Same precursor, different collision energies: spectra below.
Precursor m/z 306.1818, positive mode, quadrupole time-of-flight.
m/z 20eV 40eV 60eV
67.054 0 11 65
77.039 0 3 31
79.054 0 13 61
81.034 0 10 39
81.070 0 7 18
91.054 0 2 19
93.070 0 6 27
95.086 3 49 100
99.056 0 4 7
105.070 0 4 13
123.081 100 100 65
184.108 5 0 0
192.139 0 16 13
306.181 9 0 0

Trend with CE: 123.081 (C8H11O+) dominant early, 95.086 (C7H11+) dominant late.
Adduct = [M+H]+
Fragments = 192.139 C12H18NO+; 123.081 C8H11O+; 105.070 C8H9+; 95.086 C7H11+; 93.070 C7H9+; 91.054 C7H7+; 81.070 C6H9+; 81.034 C5H5O+
Formula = C16H23N3O3
Smiles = Cn1cc(OC2COCC2NC(=O)C=C2CCCCC2)cn1
